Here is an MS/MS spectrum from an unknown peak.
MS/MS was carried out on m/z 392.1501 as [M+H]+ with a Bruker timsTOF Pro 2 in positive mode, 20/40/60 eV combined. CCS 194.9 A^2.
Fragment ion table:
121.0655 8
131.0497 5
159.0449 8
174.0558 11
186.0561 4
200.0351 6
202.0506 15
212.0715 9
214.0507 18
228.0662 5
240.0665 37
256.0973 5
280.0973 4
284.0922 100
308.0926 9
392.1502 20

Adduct [M+H]+ -> M = 392.1501 - 1.0073 = 391.1428 Da
Searched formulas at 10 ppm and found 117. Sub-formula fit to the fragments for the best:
C16H21N7O3S +0.4 ppm, 100%
C20H22FNO6 -0.7 ppm, 95%
C23H21NO5 +2.2 ppm, 100%
C21H23F2NO2S +2.7 ppm, 100%
Rather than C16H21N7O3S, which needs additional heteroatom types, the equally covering C23H21NO5 is selected (+2.2 ppm, RDBE 14).
Reading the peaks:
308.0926 C18H14NO4+, loss of C5H8O
284.0922 C16H14NO4+, loss of C7H8O
240.0665 C14H10NO3+, loss of C9H12O2
214.0507 C12H8NO3+, loss of C11H14O2
212.0715 C13H10NO2+, loss of C10H12O3
202.0506 C11H8NO3+, loss of C12H14O2
174.0558 C10H8NO2+, loss of C13H14O3
159.0449 C10H7O2+, loss of C13H15NO3
121.0655 C8H9O+, loss of C15H13NO4
Assign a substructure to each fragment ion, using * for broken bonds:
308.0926 *N1C(=O)c2oc3ccccc3c(=O)c2C1c1ccc(OC)cc1
284.0922 *C1c2c(oc3ccccc3c2=O)C(=O)N1CC1CCCO1
214.0507 *CN1C(=O)c2oc3ccccc3c(=O)c2C1*
202.0506 *C1c2c(oc3ccccc3c2=O)C(=O)N1*
ID: COc1ccc(C2c3c(oc4ccccc4c3=O)C(=O)N2CC2CCCO2)cc1  FORMULA: C23H21NO5
